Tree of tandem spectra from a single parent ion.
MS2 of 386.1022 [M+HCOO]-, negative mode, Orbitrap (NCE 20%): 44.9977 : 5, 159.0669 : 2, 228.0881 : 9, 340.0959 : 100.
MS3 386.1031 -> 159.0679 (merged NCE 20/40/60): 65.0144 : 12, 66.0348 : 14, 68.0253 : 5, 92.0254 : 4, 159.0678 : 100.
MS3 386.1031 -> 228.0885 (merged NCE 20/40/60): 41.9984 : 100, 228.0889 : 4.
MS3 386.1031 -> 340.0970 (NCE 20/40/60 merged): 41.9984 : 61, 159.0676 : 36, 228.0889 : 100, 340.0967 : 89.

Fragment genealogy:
C18H17ClN5O3- -(C10H10ClNO3)-> C8H7N4-
C18H17ClN5O3- -(C7H7ClO2)-> C11H10N5O-
C18H17ClN5O3- -(CH2O2)-> C17H15ClN5O-
What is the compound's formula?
C17H16ClN5O
SMILES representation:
c1ccn(-c2cc(NCCNC(=O)c3ccccc3Cl)ncn2)c1
